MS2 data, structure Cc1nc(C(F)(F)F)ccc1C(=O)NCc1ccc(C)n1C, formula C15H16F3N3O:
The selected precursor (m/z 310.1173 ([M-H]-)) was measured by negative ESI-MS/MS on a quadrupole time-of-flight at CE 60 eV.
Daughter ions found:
{"ms2": [[68.9957,100],[90.0342,12],[160.0384,54],[183.0126,3]]}
